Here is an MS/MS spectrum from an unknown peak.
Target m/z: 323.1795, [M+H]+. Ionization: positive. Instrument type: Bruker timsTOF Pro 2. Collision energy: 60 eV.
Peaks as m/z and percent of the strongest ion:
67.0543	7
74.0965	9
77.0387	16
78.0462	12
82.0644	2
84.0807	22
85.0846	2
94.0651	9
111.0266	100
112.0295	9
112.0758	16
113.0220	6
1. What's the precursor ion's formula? C17H27N2O2S+
2. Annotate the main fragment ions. 112.0758 C6H10NO+; 111.0266 C6H7S+; 84.0807 C5H10N+; 78.0462 C6H6+; 77.0387 C6H5+
3. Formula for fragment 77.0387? C6H5+
4. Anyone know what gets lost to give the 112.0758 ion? C11H17NOS
5. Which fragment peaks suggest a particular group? 84.0807 = tetrahydropyridinium (piperidine type)
6. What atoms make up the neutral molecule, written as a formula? C17H26N2O2S
7. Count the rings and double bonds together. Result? 6
8. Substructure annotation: amide, piperidine, thiophene
9. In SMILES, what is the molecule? CCN(CC)C(=O)C1CCN(C(=O)Cc2ccc(C)s2)CC1
10. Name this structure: N,N-diethyl-1-[2-(5-methylthiophen-2-yl)acetyl]piperidine-4-carboxamide
